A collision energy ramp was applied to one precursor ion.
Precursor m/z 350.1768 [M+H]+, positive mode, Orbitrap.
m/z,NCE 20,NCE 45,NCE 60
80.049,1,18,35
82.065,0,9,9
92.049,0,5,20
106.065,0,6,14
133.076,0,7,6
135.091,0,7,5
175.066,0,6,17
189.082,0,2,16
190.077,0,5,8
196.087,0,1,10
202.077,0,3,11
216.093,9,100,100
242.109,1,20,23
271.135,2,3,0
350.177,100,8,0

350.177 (C20H21FN5+) dominates at low energy and 216.093 (C12H11FN3+) at high energy.
Question: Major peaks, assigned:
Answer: 242.109 C14H13FN3+, 216.093 C12H11FN3+, 202.077 C11H9FN3+, 175.066 C10H8FN2+, 106.065 C7H8N+, 92.049 C6H6N+, 80.049 C5H6N+
Question: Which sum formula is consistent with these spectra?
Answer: C20H20FN5
Question: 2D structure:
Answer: c1(CN2CCN(c3ncnc(-c4ccccc4)c3F)CC2)ccncc1
